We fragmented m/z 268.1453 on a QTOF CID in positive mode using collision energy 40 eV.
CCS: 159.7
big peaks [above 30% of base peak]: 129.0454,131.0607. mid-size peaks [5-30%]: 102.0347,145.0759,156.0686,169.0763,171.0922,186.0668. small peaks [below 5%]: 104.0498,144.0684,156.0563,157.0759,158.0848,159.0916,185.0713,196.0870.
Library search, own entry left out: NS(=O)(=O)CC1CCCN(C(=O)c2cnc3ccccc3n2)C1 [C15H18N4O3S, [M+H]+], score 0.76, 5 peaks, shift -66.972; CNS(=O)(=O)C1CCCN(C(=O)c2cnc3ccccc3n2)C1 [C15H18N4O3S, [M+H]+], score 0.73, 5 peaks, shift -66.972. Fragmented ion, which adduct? [M+H]+. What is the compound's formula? C16H17N3O. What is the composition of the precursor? C16H18N3O+. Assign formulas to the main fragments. 186.0668 C10H8N3O+; 156.0563 C9H6N3+; 131.0607 C8H7N2+; 129.0454 C8H5N2+; 104.0498 C7H6N+. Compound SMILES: O=C(c1cnc2ccccc2n1)N(CC1CC1)C1CC1.
